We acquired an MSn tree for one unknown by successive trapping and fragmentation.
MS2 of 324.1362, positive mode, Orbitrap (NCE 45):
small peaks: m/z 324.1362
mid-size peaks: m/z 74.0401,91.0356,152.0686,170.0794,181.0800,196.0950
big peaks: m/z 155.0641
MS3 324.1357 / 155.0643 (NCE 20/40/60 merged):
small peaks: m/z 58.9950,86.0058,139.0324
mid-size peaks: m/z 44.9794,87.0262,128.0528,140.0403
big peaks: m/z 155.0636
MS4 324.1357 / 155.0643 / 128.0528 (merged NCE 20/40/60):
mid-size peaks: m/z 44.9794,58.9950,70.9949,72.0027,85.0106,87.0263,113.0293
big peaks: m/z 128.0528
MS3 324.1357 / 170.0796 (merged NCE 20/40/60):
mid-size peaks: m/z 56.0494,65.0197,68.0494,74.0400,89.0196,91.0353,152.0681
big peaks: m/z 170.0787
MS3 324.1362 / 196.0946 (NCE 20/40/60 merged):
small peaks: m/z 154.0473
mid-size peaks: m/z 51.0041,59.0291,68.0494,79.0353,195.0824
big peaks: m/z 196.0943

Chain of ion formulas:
C13H21F3N3OS+, minus C6H10F3NO gives C7H11N2S+, minus CHN gives C6H10NS+
C13H21F3N3OS+, minus C7H10N2S gives C6H11F3NO+
C13H21F3N3OS+, minus C5H8N2S gives C8H13F3NO+
{"adduct": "[M+H]+", "formula": "C13H20F3N3OS", "smiles": "CCc1cnc(N2CCN(CC(C)(O)C(F)(F)F)CC2)s1"}
